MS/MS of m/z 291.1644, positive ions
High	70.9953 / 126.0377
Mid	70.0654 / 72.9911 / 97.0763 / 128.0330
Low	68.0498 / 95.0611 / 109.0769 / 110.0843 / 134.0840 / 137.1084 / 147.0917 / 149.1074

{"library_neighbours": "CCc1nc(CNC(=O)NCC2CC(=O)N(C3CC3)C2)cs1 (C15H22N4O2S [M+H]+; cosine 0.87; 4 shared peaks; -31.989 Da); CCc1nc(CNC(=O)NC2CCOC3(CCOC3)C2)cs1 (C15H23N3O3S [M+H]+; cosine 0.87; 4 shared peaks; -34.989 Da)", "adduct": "[M+H]+", "candidate_formulas": "C9H21F3N4O3 (+1.9 ppm), C15H22N4S (+2.1 ppm), C13H24FN2O2P (+4.1 ppm), C17H23ClN2 (+7.4 ppm); 16 CHNOPSFCl formulas within 10 ppm", "formula": "C15H22N4S", "groups": "tertiary amine; pyrrolidine; imidazole; thiazole", "smiles": "C1(c2nc(C)c(C)[nH]2)CCCN1Cc1csc(CC)n1", "instrument": "Bruker timsTOF Pro 2", "collision_energy": "60 eV", "ccs": "167.3"}
